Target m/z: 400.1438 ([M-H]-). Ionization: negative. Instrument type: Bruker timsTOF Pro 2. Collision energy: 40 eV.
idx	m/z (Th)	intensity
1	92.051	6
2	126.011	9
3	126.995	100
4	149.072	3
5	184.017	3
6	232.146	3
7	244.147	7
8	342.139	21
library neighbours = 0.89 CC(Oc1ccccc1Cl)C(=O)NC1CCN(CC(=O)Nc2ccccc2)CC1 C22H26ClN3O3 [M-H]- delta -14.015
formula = C21H24ClN3O3
smiles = O=C(CN1CCC(NC(=O)COc2ccc(Cl)cc2)CC1)Nc1ccccc1
